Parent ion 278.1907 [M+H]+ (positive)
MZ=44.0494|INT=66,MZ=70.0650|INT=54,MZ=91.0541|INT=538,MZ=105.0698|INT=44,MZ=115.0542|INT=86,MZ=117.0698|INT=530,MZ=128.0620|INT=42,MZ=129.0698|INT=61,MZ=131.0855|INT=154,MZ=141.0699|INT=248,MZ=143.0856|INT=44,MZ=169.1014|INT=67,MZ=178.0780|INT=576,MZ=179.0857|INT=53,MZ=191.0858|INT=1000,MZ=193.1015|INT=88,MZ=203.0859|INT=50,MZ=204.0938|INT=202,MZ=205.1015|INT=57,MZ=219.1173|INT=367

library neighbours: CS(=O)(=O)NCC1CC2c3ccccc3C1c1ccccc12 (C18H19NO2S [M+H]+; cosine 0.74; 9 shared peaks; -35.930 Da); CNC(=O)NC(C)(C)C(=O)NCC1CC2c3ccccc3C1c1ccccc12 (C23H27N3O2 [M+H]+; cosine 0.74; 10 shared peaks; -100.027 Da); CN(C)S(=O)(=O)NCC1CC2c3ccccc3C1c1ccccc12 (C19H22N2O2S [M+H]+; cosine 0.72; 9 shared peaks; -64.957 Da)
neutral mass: 277.1830
candidate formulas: C20H23N (+1.3 ppm), C17H24FNO (-2.8 ppm), C10H21F2N7 (+2.8 ppm), C12H27N3O2S (+3.7 ppm)
formula: C20H23N
diagnostic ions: 91.0541 = benzyl/tropylium
smiles: CNCCCC12CCC(c3ccccc31)c1ccccc12
name: maprotiline
instrument: Orbitrap ID-X
collision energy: NCE 60%
